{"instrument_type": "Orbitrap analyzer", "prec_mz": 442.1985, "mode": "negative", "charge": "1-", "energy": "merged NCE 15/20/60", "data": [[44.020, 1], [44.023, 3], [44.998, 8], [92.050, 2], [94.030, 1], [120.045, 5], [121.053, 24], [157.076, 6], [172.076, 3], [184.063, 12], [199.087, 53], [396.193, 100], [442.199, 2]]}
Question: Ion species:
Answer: [M+HCOO]-
Question: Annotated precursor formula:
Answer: C23H28N3O6-
Question: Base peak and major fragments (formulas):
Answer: 396.193 C22H26N3O4-, 199.087 C12H11N2O-, 157.076 C10H9N2-, 121.053 C7H7NO-, 120.045 C7H6NO-
Question: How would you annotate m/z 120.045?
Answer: C7H6NO-
Question: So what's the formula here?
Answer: C22H27N3O4
Question: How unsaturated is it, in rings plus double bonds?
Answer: 11
Question: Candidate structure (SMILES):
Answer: Cc1cc(Oc2ccncc2)ccc1NC(=O)NCC12CCC(CO)(CC1)OC2
